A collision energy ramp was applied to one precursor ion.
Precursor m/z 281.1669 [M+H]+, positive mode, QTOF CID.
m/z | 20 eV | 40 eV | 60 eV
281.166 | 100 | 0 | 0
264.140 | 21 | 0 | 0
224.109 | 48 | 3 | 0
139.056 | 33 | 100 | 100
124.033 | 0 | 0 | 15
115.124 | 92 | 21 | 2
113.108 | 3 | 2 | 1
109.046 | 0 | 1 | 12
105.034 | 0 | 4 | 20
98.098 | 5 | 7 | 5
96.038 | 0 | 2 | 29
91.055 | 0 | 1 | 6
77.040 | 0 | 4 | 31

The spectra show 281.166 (C15H22FN2O2+) as the strongest signal at low energy, with 139.056 (C8H8FO+) taking its place at high energy.
Question: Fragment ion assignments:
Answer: 264.140 C15H19FNO2+, 224.109 C12H15FNO2+, 139.056 C8H8FO+, 124.033 C7H5FO+, 115.124 C6H15N2+, 109.046 C7H6F+, 96.038 C6H5F+
Question: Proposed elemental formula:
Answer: C15H21FN2O2
Question: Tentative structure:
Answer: COc1ccc(CC(=O)N2CC(C)NC(C)C2)cc1F
Question: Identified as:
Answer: 1-(3,5-dimethylpiperazin-1-yl)-2-(3-fluoro-4-methoxyphenyl)ethan-1-one
